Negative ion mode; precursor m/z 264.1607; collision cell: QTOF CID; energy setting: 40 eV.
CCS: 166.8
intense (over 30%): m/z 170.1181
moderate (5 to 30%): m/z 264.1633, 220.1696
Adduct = [M-H]-
Candidate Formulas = C15H23NO3 (+0.7 ppm), C12H24FNO4 (-3.6 ppm), C9H24N5O2P (+4.6 ppm), C13H20FN5 (-8.7 ppm), C13H22F3NO (+9.9 ppm); 9 CHNOPSFCl formulas within 10 ppm
Formula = C15H23NO3
Smiles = CC(C)(C(=O)O)C1CCCN(C(=O)C2CC=CC2)C1
